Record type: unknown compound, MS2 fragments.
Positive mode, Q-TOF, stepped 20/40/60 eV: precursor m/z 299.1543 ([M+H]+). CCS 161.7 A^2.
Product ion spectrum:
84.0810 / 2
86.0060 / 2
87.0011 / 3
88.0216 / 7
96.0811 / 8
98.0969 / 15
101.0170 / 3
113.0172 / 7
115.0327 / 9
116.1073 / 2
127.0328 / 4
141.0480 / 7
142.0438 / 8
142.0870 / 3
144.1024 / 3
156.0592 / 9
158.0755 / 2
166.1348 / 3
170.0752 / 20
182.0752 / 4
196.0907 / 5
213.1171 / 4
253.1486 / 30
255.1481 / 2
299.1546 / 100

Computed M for [M+H]+: 299.1543 - 1.0073 = 298.1470
Mass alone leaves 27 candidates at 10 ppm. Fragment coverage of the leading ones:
C13H22N4O2S +2.3 ppm, 99%
C12H24ClFN2O3 +3.6 ppm, 71%
C10H20F2N4O4 +5.9 ppm, 70%
C8H20F2N8S -9.9 ppm, 91%
C13H22N4O2S accounts for m/z 144.1024 as C7H14NO2+, something the runner-up C8H20F2N8S cannot do.
The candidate C13H22N4O2S wins on explained fragment intensity; error +2.3 ppm, RDBE 5.
So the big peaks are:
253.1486 C12H21N4S+, loss of formic acid (or H2O + CO) (CH2O2)
170.0752 C7H12N3S+, loss of C6H11NO2
156.0592 C6H10N3S+, loss of C7H13NO2
115.0327 C4H7N2S+, loss of C9H16N2O2
98.0969 C6H12N+, loss of C7H11N3O2S
Putative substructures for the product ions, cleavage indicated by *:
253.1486 *C(CC)N1CCCN(c2nc(CC)ns2)CC1
115.0327 *c1nc(CC)ns1
Annotated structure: 2-[4-(3-ethyl-1,2,4-thiadiazol-5-yl)-1,4-diazepan-1-yl]butanoic acid (C13H22N4O2S), C1CN(C(CC)C(=O)O)CCCN1c1nc(CC)ns1
